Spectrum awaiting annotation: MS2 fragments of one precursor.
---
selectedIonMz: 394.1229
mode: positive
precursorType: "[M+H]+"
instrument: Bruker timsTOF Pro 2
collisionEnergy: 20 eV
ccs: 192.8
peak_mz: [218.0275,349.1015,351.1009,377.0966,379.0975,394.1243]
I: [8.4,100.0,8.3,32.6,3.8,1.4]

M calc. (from [M+H]+): 394.1229 - 1.0073 = 393.1156 Da
For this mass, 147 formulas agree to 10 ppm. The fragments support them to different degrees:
C16H22F2NO6P +0.9 ppm, 100%
C11H24ClN3O10 +1.5 ppm, 100%
C19H13F2N7O +1.7 ppm, 100%
C15H18F3N3O6 +2.2 ppm, 100%
C21H19N3O3S +2.3 ppm, 100%
Both C21H19N3O3S and C11H24ClN3O10 account for the product ions equally. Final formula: C21H19N3O3S (+2.3 ppm, RDBE 14).
Fragments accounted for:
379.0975 C20H17N3O3S+, loss of a methyl radical (CH3)
377.0966 C21H17N2O3S+, loss of ammonia (H3N)
349.1015 C20H17N2O2S+, loss of formamide (or NH3 + CO) (CH3NO)
218.0275 C11H8NO2S+, loss of C10H12N2O
Fragment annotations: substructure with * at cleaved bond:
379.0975 *Oc1ccc(-c2nc(C(=O)N3Cc4ccccc4CC3C(N)=O)cs2)cc1
377.0966 *C(=O)C1Cc2ccccc2CN1C(=O)c1csc(-c2ccc(OC)cc2)n1
349.1015 *C1Cc2ccccc2CN1C(=O)c1csc(-c2ccc(OC)cc2)n1
218.0275 *C(=O)c1csc(-c2ccc(OC)cc2)n1
Correct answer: c1cc(-c2nc(C(=O)N3Cc4ccccc4CC3C(N)=O)cs2)ccc1OC with formula C21H19N3O3S
